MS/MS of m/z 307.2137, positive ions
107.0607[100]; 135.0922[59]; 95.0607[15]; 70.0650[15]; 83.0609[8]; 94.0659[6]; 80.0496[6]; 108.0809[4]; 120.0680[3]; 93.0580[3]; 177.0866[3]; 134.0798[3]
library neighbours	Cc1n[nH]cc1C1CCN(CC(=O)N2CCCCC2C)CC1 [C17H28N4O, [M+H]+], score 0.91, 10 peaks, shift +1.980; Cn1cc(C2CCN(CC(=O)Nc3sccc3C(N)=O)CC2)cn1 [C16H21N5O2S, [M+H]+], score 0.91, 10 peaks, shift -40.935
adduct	[M+H]+
formula	C16H26N4O2
fragments	135.0922 C8H11N2+, 107.0607 C6H7N2+, 95.0607 C5H7N2+, 83.0609 C4H7N2+, 70.0650 C4H8N+
groups	amide; tertiary amine; piperidine; morpholine; pyrazole
smiles	CC1CN(C(=O)CN2CCC(c3cnn(C)c3)CC2)CCO1
instrument	Bruker timsTOF Pro 2
collision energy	60 eV
ccs	182.1
